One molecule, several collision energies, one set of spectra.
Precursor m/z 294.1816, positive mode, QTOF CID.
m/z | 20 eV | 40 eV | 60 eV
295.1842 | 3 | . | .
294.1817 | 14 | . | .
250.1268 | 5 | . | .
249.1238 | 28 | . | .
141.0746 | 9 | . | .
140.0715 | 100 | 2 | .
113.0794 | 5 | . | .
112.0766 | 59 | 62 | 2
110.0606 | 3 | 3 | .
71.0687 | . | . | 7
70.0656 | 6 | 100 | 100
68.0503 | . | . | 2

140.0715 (C7H10NO2+) is most intense at low collision energy but is overtaken by 70.0656 (C4H8N+) at high collision energy.
Question: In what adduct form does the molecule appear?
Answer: [M+H]+
Question: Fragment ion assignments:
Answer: 249.1238 C13H17N2O3+, 140.0715 C7H10NO2+, 112.0766 C6H10NO+, 70.0656 C4H8N+
Question: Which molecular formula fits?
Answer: C15H23N3O3
Question: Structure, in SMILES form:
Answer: CC(=O)N1CCCC1C(=O)NCC(c1ccco1)N(C)C
Question: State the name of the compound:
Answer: (2S)-1-acetyl-N-[2-(dimethylamino)-2-(furan-2-yl)ethyl]pyrrolidine-2-carboxamide
